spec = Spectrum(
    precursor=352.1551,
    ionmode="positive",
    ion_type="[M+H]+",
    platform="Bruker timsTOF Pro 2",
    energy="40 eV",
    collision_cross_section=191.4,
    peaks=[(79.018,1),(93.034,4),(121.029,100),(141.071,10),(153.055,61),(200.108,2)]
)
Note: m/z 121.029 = C7H5O2+
Neutral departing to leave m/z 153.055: C13H13NO
Composition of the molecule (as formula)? C21H21NO4
Inferred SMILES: COC(=O)c1cc(CN(C)C(=O)Cc2ccc3ccccc3c2)oc1C
Compound: methyl 2-methyl-5-{[N-methyl-2-(naphthalen-2-yl)acetamido]methyl}furan-3-carboxylate
